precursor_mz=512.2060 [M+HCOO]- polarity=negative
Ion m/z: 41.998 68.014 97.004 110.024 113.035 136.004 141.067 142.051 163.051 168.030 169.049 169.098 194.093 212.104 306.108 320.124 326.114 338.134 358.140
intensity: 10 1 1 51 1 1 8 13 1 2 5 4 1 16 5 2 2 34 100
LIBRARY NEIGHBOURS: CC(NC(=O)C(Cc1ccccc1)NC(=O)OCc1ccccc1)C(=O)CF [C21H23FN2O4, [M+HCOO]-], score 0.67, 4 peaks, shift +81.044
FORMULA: C22H30FN3O7
DIAGNOSTIC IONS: 41.998 = cyanate
CLASS: Peptidomimetics / Hybrid peptides
SMILES: C(OC(=O)NC(C(=O)NC(C)C(=O)NC(CC(=O)OC)C(=O)CF)C(C)C)c1ccccc1
INSTRUMENT: Orbitrap ID-X, MSn scans merged into one pseudo-MS2
COLLISION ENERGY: merged NCE 15/20/40/60
